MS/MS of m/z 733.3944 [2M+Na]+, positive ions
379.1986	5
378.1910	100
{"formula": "C19H25N5O2", "instrument": "Bruker timsTOF Pro 2", "collision_energy": "40 eV", "ccs": "270.8"}
